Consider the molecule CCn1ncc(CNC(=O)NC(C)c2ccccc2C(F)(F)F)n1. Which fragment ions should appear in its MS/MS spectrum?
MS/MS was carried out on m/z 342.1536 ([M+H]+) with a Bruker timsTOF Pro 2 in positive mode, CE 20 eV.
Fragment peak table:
strong (>30%): 110.0719 127.0982
medium (5-30%): 173.0577
weak (<5%): 170.1040 153.0775 190.0844
